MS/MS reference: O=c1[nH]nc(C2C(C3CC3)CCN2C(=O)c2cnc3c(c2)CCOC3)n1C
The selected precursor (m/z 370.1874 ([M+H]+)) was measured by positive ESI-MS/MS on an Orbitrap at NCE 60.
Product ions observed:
Big peaks [30-100%]: [162.0549 152.0705]
Mid-size peaks [5-30%]: [104.0493 134.0599 95.0490 122.0600 79.0541]
Small peaks [0-5%]: [112.0504 77.0385]
